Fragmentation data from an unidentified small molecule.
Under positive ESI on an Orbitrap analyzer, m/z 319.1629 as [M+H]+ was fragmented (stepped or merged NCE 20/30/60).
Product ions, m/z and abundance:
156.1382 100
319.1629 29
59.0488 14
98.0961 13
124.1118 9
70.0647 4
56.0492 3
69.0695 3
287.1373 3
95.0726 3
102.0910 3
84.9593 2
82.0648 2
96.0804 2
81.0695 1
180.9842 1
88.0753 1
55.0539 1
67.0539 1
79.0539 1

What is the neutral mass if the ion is [M+H]+? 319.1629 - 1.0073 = 318.1556 Da.
Taking C15H21F3N2O2 from the 17 candidates at 5 ppm (+0.3 ppm error, RDBE 5).
Fragment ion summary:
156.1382 C9H18NO+, loss of C6H4F3NO
124.1118 C8H14N+, loss of C7H8F3NO2
98.0961 C6H12N+, loss of C9H10F3NO2
70.0647 C4H8N+, loss of C11H14F3NO2
59.0488 C3H7O+, loss of C12H15F3N2O
Rough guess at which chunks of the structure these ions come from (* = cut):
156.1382 *CC1CCN(CCOC)CC1
124.1118 *CCN1CCC(C*)CC1
59.0488 *CCOC
Match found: C15H21F3N2O2 / COCCN1CCC(COc2cccc(C(F)(F)F)n2)CC1
